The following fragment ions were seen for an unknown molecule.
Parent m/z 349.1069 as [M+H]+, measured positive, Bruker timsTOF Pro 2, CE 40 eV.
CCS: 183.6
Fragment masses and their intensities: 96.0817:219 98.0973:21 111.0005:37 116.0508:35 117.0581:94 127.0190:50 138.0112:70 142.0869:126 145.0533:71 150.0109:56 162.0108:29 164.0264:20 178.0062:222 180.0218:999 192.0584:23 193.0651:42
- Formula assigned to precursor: C16H18ClN4O3+
- Predicted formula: C16H17ClN4O3
- double_bond_equivalents: 10
- What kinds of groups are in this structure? carboxylic acid; amide; benzene ring; piperidine; aryl chloride
- Elucidated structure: CC1CN(C(=O)c2cn(-c3cccc(Cl)c3)nn2)CCC1C(=O)O
- Identify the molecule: rac-(3R,4R)-1-[1-(3-chlorophenyl)-1H-1,2,3-triazole-4-carbonyl]-3-methylpiperidine-4-carboxylic acid
